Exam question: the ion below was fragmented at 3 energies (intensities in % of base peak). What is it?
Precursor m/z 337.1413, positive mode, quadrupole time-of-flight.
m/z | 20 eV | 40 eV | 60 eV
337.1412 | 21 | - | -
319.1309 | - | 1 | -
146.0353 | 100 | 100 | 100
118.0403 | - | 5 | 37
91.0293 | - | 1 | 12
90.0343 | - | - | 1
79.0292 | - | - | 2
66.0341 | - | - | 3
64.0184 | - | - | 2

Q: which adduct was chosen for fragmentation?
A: [M+H]+
Q: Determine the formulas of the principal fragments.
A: 146.0353 C7H4N3O+; 118.0403 C6H4N3+
Q: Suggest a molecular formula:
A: C17H16N6O2
Q: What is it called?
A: N-[1-(2-methoxyethyl)-1H-indazol-6-yl]pyrazolo[1,5-a]pyrimidine-3-carboxamide
Q: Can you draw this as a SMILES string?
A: n1cccn2ncc(C(=O)Nc3ccc4cnn(CCOC)c4c3)c12
